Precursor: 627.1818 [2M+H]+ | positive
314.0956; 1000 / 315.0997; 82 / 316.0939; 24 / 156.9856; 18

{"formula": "C15H17ClFNO3", "smiles": "O=C(O)CCC1CCCCN1C(=O)c1ccc(Cl)cc1F", "name": "3-[1-(4-chloro-2-fluorobenzoyl)piperidin-2-yl]propanoic acid", "instrument": "Bruker timsTOF Pro 2", "collision_energy": "20 eV", "ccs": "229.4"}
